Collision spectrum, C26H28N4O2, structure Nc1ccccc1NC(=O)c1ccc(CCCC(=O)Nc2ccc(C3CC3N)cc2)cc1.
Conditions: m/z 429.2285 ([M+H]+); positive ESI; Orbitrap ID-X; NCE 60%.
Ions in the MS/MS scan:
tall [30-100%]	106.0649 [C7H8N+] 131.0490 [C9H7O+]
medium [5-30%]	91.0540 [C7H7+] 129.0697 [C10H9+] 130.0651 [C9H8N+] 132.0807 [C9H10N+] 146.0601 [C9H8NO+] 147.0803 [C10H11O+] 147.0918 [C9H11N2+] 173.0600 [C11H9O2+]
short [0-5%]	55.0177 [C3H3O+] 82.0284 [C4H4NO+] 103.0542 [C8H7+] 120.0807 [C8H10N+] 121.0647 [C8H9O+] 132.0681 [C8H8N2+] 133.0760 [C8H9N2+] 250.1232 [C17H16NO+] 263.1181 [C17H15N2O+]
